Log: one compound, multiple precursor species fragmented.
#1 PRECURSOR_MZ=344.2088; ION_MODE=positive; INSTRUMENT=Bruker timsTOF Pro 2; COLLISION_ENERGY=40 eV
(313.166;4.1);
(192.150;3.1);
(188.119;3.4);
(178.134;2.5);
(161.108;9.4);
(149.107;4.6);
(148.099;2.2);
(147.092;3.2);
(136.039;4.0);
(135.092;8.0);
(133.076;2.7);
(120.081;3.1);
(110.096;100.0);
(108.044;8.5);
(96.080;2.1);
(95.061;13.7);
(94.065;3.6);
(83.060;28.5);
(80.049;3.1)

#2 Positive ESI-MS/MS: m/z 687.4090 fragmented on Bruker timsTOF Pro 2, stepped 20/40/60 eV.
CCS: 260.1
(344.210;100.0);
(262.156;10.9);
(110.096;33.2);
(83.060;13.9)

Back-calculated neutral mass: 343.2015 from 344.2088 as [M+H]+; 343.2009 from 687.4090 as [2M+H]+.
- Molecular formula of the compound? C18H25N5O2
- Annotated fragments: from the [2M+H]+ precursor, 344.210 C18H26N5O2+, 262.156 C14H20N3O2+, 110.096 C7H12N+, 83.060 C4H7N2+
- Enter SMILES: CN1CCCC(CNC(=O)c2cc(C3CC3)no2)C1c1cncn1C
